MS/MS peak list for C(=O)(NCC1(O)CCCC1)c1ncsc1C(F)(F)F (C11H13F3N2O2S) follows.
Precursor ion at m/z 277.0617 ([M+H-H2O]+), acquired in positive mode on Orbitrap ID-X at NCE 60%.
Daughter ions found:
  m/z (Th)   Relative
---------------------
   41.0386       0.04
   53.0386       0.13
   65.0385       0.03
   79.0541       0.60
   81.0698       1.00
   91.0541       0.02
   95.0490       0.03
  117.0697       0.02
  124.9666       0.03
  151.9776       0.33
  176.9931       0.02
  179.9727       0.03
  197.9830       0.91
